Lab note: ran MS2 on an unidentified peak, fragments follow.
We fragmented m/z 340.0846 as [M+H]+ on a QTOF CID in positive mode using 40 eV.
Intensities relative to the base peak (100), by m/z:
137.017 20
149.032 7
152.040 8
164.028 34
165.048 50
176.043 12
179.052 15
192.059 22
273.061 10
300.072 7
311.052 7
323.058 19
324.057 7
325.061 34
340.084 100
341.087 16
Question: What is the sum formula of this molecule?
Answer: C14H12F3N5S
Question: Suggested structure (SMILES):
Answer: CCc1cc2c(NCc3ncc(C(F)(F)F)cn3)ncnc2s1
